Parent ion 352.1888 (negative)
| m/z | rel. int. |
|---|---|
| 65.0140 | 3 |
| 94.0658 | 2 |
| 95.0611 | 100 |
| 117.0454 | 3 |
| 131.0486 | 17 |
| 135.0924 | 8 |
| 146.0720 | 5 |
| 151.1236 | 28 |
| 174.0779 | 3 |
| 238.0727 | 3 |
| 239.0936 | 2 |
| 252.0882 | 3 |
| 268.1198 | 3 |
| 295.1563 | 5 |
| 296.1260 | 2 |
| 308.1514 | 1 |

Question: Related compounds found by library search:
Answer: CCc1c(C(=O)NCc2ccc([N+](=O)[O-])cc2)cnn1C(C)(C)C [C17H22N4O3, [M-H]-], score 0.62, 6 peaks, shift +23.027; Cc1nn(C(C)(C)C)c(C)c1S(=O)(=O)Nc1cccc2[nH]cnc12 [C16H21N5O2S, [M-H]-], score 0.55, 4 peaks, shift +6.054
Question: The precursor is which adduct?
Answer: [M-H]-
Question: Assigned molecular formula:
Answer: C18H23N7O
Question: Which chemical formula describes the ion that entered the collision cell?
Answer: C18H22N7O-
Question: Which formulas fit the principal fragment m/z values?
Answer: 174.0779 C8H8N5-, 151.1236 C9H15N2-, 146.0720 C8H8N3-, 135.0924 C8H11N2-, 95.0611 C5H7N2-
Question: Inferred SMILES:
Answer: Cn1nnnc1-c1cccc(NC(=O)c2cnn(C(C)(C)C)c2CC)c1
Question: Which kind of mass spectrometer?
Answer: Orbitrap ID-X
Question: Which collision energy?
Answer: 45% (normalized)
